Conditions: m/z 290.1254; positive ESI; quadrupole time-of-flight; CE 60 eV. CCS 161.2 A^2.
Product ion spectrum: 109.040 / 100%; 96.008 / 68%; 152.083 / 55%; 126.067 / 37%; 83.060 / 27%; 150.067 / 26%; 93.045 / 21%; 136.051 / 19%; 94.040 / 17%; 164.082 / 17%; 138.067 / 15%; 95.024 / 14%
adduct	[M+H]+
formula	C13H15N5O3
smiles	COc1ccnc(N2CCN(C(=O)c3ccon3)CC2)n1
